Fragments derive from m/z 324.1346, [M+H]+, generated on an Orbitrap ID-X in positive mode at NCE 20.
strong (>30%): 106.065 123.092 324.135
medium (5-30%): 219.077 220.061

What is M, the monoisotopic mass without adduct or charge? 323.1270
Which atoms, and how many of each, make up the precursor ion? C18H18N3O3+
Fragmentation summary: 219.077 C11H11N2O3+, 123.092 C7H11N2+, 106.065 C7H8N+
Annotation, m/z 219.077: C11H11N2O3+
For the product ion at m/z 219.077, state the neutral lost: C7H7N
Neutral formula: C18H17N3O3
Rings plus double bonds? 12
Which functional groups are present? amide; methoxy; benzene ring; pyridine
2D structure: COc1ccc2c(=O)c(C(=O)NCCc3ccccn3)c[nH]c2c1
